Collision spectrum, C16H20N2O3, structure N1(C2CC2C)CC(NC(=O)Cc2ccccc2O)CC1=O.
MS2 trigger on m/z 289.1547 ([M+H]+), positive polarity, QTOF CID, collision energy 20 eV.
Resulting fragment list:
84.044(3) <C4H6NO+>;
96.045(6) <C5H6NO+>;
110.097(9) <C7H12N+>;
138.092(100) <C8H12NO+>;
152.071(2) <C8H10NO2+>;
155.118(8) <C8H15N2O+>;
289.155(7) <C16H21N2O3+>
Collision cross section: 167.9
